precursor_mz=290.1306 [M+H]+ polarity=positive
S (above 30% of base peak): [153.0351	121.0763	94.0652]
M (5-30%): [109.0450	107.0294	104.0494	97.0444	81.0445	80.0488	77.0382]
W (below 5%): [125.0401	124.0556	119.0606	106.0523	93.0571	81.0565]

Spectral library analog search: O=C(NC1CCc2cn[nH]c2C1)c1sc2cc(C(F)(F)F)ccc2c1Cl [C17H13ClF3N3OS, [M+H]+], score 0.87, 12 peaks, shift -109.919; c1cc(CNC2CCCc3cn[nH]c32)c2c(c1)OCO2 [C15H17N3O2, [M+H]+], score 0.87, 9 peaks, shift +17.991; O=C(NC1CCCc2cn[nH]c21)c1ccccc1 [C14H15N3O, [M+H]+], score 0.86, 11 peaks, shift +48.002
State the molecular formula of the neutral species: C15H16FN3O2
Record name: 3-fluoro-4-(hydroxymethyl)-N-(4,5,6,7-tetrahydro-1H-indazol-5-yl)benzamide
What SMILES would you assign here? O=C(NC1CCc2[nH]ncc2C1)c1ccc(CO)c(F)c1
Which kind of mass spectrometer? Bruker timsTOF Pro 2
Energy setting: 40 eV
CCS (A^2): 176.2
